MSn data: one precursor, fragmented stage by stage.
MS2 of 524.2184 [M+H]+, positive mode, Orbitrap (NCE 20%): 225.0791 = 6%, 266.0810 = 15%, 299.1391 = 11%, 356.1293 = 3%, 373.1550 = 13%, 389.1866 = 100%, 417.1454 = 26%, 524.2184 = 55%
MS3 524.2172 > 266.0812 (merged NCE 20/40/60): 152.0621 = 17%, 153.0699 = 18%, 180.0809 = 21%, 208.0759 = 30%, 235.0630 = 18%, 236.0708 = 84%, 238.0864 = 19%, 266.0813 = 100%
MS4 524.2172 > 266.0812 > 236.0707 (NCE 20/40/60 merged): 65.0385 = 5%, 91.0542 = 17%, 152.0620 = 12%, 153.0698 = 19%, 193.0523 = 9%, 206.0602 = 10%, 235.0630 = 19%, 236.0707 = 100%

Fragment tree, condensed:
C31H30N3O5+ -(C15H18N2O2)-> C16H12NO3+ -(CH2O)-> C15H10NO2+
Formula: C31H29N3O5
Smiles: Oc1cccc2c1C(=O)N(Cc1ccccc1)C(c1ccc(OC)c(COc3ccc(NC(C)=O)cc3)c1)N2
